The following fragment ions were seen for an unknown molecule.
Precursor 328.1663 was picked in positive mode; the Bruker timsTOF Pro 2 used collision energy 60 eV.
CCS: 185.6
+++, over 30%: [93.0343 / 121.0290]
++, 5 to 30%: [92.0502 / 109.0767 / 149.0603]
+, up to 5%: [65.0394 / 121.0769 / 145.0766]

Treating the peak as [M+H]+ leaves a neutral of 328.1663 - 1.0073 = 327.1590 Da.
Neutral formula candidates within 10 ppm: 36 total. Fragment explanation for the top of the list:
C11H21N9OS +0.1 ppm, 100%
C15H22FN3O4 -1.3 ppm, 100%
C18H21N3O3 +2.2 ppm, 100%
C16H26NO4P -2.8 ppm, 100%
C13H22ClN7O +4.9 ppm, 100%
Tie-break: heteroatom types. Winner C18H21N3O3 (+2.2 ppm, RDBE 10); runner-up C11H21N9OS needs more element kinds.
Fragment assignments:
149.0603 C9H9O2+, loss of C9H13N3O
145.0766 C9H9N2+, loss of C9H13NO3
121.0290 C7H5O2+, loss of C11H17N3O
109.0767 C6H9N2+, loss of C12H13NO3
93.0343 C6H5O+, loss of C12H17N3O2
92.0502 C6H6N+, loss of C12H16N2O3
65.0394 C5H5+, loss of C13H17N3O3
Possible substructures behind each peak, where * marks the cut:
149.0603 *C(=O)c1ccc(OCC)cc1
121.0290 *Oc1ccc(C(*)=O)cc1
109.0767 *Nc1ccc(C)cn1
93.0343 *Oc1ccc(*)cc1
The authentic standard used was 3-[(4-ethoxyphenyl)formamido]-N-(5-methylpyridin-2-yl)propanamide, C18H21N3O3, SMILES c1nc(NC(=O)CCNC(=O)c2ccc(OCC)cc2)ccc1C.
